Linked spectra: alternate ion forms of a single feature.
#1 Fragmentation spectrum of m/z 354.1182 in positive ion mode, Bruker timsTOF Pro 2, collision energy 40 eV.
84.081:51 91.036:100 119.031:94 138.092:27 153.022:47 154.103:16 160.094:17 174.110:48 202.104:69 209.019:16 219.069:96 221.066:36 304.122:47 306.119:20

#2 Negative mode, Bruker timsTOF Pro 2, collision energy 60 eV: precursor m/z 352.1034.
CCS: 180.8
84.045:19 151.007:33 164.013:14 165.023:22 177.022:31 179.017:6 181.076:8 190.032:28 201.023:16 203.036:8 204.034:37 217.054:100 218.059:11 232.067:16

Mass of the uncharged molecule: 353.1109 from 354.1182 as [M+H]+, 353.1107 from 352.1034 as [M-H]-.
FORMULA: C17H18ClF2N3O
FRAGMENTS: from the [M+H]+ precursor, 202.104 C10H14F2NO+; 174.110 C9H14F2N+; 119.031 C5H5F2O+; 91.036 C4H5F2+; 84.081 C5H10N+
SMILES: CC1(C(=O)N2CCCCC2c2nc3cc(Cl)ccc3[nH]2)CC1(F)F
